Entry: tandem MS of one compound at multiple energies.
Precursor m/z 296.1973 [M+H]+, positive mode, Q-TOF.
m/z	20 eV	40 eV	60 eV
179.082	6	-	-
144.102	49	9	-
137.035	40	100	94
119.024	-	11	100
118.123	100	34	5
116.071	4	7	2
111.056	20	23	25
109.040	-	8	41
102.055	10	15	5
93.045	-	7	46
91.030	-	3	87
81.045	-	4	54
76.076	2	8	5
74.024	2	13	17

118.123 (C6H16NO+) rules the low-energy spectrum, and 119.024 (C6H3N2O+) rules the high-energy one.
Fragment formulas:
144.102 C7H14NO2+, 137.035 C6H5N2O2+, 119.024 C6H3N2O+, 118.123 C6H16NO+, 111.056 C5H7N2O+, 109.040 C5H5N2O+, 102.055 C4H8NO2+, 93.045 C5H5N2+
Candidate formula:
C15H25N3O3
Proposed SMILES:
CC(C)Oc1ncccc1NC(=O)N(CCCO)C(C)C
Which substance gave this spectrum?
3-(3-hydroxypropyl)-3-(propan-2-yl)-1-[2-(propan-2-yloxy)pyridin-3-yl]urea
